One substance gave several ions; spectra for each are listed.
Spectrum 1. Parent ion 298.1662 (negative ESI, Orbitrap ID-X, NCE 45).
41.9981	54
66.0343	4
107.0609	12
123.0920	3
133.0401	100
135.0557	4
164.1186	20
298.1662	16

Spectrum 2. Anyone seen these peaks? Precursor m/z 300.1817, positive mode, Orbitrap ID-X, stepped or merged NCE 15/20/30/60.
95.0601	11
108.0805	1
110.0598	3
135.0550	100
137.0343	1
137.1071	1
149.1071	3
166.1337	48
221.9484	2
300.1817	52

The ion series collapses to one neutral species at 299.1735 from 298.1662 as [M-H]-; 299.1744 from 300.1817 as [M+H]+.
{"formula": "C16H21N5O", "fragments": "from the [M-H]- precursor, 164.1186 C9H14N3-, 135.0557 C7H7N2O-, 133.0401 C7H5N2O-, 107.0609 C6H7N2-, 41.9981 CNO-", "smiles": "Cc1cc(NC(=O)N2CCC(Cc3cnn(C)c3)C2)ccn1"}
